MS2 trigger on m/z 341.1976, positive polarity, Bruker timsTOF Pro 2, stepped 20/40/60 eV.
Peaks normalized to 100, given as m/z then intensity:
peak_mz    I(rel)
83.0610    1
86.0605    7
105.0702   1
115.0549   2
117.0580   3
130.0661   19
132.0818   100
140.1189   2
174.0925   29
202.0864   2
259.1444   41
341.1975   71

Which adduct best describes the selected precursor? [M+H]+
Best-fit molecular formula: C19H24N4O2
Any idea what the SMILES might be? CC(=O)N1Cc2ccccc2CC1C(=O)NCCCn1ccnc1C
